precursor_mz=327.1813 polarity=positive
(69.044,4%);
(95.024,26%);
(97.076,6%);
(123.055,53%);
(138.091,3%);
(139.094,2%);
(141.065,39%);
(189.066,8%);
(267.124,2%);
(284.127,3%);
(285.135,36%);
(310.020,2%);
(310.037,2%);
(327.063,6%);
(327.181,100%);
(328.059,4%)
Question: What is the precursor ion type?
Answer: [M+H]+
Question: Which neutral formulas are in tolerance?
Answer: C18H22N4O2 (-0.8 ppm), C10H24ClFN8O (-1.7 ppm), C11H22N10S (-2.9 ppm), C15H28F2O3S (+4.0 ppm); 17 CHNOPSFCl formulas within 5 ppm
Question: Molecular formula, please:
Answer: C18H22N4O2
Question: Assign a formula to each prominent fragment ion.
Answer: 285.135 C15H17N4O2+, 123.055 C6H7N2O+, 95.024 C4H3N2O+
Question: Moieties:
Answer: amide, lactam, benzene ring, pyrazole
Question: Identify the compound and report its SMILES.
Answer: CCCN1C(=O)CCc2cc(NC(=O)c3ccn(CC)n3)ccc21
Question: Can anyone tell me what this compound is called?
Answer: 1-ETHYL-N-(2-OXO-1-PROPYL-1,2,3,4-TETRAHYDROQUINOLIN-6-YL)-1H-PYRAZOLE-3-CARBOXAMIDE
Question: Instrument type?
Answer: Orbitrap ID-X
Question: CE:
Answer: NCE 20/45/60 merged
